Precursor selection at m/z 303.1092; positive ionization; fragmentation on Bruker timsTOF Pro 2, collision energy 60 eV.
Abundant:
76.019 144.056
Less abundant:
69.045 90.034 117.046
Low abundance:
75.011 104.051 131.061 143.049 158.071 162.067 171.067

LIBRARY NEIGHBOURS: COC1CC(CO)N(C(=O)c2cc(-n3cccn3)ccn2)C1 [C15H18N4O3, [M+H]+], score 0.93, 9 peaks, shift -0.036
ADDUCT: [M+H]+
FORMULA: C14H14N4O4
FRAGMENTS: 171.067 C9H7N4+, 144.056 C8H6N3+, 117.046 C7H5N2+, 90.034 C6H4N+, 76.019 C5H2N+, 75.011 C5HN+, 69.045 C3H5N2+
GROUPS: carboxylic acid; amide; pyridine; pyrazole
SMILES: O=C(NC1CCOC1C(=O)O)c1cc(-n2cccn2)ccn1
